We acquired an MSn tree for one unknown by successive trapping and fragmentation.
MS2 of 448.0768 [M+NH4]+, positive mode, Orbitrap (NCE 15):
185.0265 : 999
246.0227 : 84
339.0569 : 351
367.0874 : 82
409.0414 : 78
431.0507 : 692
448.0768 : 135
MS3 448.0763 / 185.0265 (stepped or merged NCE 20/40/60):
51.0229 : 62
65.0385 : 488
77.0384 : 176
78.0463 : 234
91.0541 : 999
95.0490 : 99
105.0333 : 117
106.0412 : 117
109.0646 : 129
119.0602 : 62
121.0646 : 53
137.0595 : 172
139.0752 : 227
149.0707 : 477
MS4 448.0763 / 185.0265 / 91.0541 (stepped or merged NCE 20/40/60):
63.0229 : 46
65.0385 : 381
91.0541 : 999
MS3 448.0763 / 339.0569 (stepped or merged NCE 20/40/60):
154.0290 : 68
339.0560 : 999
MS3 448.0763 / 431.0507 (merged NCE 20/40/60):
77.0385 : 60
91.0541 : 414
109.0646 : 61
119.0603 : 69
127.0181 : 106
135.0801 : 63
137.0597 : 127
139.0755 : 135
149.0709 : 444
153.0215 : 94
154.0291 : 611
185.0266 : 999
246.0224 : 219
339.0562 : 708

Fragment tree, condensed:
C17H23ClN3O5S2+, minus C9H14ClN3O2S gives C8H9O3S+, minus CH2O3S gives C7H7+
C17H23ClN3O5S2+, minus C2H7NO2S gives C15H16ClN2O3S+
C17H23ClN3O5S2+, minus H3N gives C17H20ClN2O5S2+
Q: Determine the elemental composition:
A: C17H19ClN2O5S2
Q: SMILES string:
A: COc1ccc(S(=O)(=O)Nc2ccc(Cl)c(N3CCCS3(=O)=O)c2)cc1C
